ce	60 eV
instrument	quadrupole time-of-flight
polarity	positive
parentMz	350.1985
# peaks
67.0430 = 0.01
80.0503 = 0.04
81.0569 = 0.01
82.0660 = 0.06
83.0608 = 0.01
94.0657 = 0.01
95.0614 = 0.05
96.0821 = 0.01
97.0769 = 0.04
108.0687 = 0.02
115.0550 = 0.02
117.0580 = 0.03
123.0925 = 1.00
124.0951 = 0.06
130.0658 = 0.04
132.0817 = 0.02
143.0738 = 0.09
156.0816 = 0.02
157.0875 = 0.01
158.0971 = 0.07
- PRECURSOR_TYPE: [M+H]+
- What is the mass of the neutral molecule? 349.1903
- What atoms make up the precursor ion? C20H24N5O+
- Interpreted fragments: 158.0971 C11H12N+, 143.0738 C10H9N+, 130.0658 C9H8N+, 123.0925 C7H11N2+, 97.0769 C5H9N2+, 95.0614 C5H7N2+, 80.0503 C5H6N+
- Annotate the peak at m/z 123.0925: C7H11N2+
- Which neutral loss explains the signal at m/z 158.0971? C9H12N4O
- What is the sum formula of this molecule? C20H23N5O
- Hydrogen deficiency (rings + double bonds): 12
- Substructures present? amide; benzene ring; pyrazole
- Compound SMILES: Cc1cc(C)n(C(C)C(=O)N2CC(n3cccn3)Cc3ccccc32)n1
